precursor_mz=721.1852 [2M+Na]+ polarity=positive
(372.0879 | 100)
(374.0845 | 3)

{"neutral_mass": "349.0984", "formula": "C17H19NO5S", "fragments": "372.0879 C17H19NNaO5S+", "rdbe": "9", "instrument": "Bruker timsTOF Pro 2", "collision_energy": "20 eV", "ccs": "275.3"}
